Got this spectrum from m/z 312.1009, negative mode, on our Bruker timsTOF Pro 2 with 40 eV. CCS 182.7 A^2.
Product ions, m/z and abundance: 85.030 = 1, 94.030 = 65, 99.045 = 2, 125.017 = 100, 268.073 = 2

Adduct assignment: [M-H]-
State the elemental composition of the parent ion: C15H19ClNO4-
Formula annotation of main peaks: 125.017 C7H6Cl-; 94.030 C5H4NO-
Any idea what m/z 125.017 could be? C7H6Cl-
Neutral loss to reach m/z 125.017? C8H13NO4
Assigned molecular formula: C15H20ClNO4
How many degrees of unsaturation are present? 6
Groups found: amide; alcohol; benzene ring; aryl chloride
Annotated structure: O=C(Cc1ccc(Cl)cc1)NCC1(OCCO)CCOC1
